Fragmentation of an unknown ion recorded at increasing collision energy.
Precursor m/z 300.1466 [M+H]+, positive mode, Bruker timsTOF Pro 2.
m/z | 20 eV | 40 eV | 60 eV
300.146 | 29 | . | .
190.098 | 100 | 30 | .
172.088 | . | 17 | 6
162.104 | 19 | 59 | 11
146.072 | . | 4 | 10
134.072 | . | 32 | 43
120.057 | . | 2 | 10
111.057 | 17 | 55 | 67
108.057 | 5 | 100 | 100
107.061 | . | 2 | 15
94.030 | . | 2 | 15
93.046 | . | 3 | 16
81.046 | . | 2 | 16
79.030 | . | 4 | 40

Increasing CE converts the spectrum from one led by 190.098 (C10H12N3O+) to one led by 108.057 (C5H6N3+).
1. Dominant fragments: 190.098 C10H12N3O+, 172.088 C10H10N3+, 162.104 C9H12N3+, 134.072 C7H8N3+, 120.057 C6H6N3+, 111.057 C5H7N2O+, 108.057 C5H6N3+, 107.061 C6H7N2+
2. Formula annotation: C15H17N5O2
3. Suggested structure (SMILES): O=C(Nc1ncccc1O)C1CCN(c2cnccn2)CC1
